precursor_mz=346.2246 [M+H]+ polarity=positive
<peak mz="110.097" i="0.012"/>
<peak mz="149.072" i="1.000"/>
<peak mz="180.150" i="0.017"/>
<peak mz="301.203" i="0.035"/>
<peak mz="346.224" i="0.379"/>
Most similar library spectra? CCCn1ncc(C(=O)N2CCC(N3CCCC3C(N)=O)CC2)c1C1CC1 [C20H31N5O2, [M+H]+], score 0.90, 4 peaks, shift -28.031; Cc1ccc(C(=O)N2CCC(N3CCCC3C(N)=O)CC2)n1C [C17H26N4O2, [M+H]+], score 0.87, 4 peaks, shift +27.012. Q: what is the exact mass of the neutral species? 345.2165. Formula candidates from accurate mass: C13H30F3N5S (-0.2 ppm), C15H28FN5O3 (-0.9 ppm), C18H27N5O2 (+2.5 ppm), C15H28F5N3 (-8.7 ppm); 18 CHNOPSFCl formulas within 10 ppm. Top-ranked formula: C18H27N5O2. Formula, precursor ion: C18H28N5O2+. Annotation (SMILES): CN(C)c1ccc(C(=O)N2CCC(N3CCCC3C(N)=O)CC2)cn1. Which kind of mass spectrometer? Bruker timsTOF Pro 2. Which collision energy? 20 eV. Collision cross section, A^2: 189.8.
